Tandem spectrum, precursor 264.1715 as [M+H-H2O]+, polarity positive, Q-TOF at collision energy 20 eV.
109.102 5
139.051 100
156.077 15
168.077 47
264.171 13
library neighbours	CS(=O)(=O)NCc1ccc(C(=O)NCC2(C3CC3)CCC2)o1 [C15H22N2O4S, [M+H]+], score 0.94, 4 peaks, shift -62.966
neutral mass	281.1739
candidate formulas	C12H28NO4P (-2.9 ppm), C14H23N3O3 (+3.0 ppm), C14H23F4N (-6.7 ppm), C14H26ClF2N (+9.3 ppm), C9H21F2N7O (-9.9 ppm); 12 CHNOPSFCl formulas within 10 ppm
formula	C14H23N3O3
precursor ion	C14H22N3O2+
groups	amide; alcohol; methoxy; pyrazole
smiles	COc1cc(C(=O)NCC2(O)CCCC2(C)C)nn1C
